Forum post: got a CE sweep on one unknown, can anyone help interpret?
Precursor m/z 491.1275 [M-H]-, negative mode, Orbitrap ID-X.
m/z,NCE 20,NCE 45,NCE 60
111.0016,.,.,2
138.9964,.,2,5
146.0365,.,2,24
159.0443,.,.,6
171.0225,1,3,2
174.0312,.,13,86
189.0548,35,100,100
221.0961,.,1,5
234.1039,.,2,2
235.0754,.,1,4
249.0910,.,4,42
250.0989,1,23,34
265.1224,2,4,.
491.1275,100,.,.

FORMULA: C26H24N2O6S
SMILES: COC(=O)c1sc(N2C(=O)C(=O)C(=C(O)c3ccc(OC)c(C)c3)C2c2ccc(C)cc2)nc1C
